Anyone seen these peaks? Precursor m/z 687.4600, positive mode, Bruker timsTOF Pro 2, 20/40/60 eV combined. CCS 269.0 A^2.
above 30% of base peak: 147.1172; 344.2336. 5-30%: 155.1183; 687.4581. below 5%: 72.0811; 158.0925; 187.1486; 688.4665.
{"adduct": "[2M+H]+", "formula": "C20H29N3O2", "rdbe": "8", "smiles": "CC(C)(C)c1ccc(CNC(=O)NCC2CC(=O)N(C3CC3)C2)cc1"}
